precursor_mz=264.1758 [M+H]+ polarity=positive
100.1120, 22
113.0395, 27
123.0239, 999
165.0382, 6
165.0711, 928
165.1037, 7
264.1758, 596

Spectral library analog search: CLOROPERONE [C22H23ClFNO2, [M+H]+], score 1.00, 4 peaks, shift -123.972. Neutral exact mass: 263.1685. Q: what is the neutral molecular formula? C16H22FNO. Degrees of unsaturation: 6. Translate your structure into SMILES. CC1CCN(CCCC(=O)c2ccc(F)cc2)CC1. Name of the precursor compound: Melperone. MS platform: Orbitrap ID-X. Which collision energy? merged NCE 20/30/60.
